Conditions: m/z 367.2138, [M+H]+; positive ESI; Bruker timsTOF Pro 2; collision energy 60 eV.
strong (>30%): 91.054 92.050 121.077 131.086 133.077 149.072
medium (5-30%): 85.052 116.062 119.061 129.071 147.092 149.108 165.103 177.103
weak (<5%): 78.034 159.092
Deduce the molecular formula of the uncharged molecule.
C21H26N4O2
Which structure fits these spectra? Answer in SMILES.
O=C(NCc1cccnc1N1CCOCC1)NC1CCCc2ccccc21
Name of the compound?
3-{[2-(morpholin-4-yl)pyridin-3-yl]methyl}-1-(1,2,3,4-tetrahydronaphthalen-1-yl)urea
